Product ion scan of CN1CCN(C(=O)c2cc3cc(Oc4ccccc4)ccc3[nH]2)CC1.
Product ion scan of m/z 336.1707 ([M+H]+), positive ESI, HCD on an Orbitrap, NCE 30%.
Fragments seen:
99.0910 4
101.1066 100
127.0859 12
236.0707 58 C15H10NO2+
336.1713 3 C20H22N3O2+
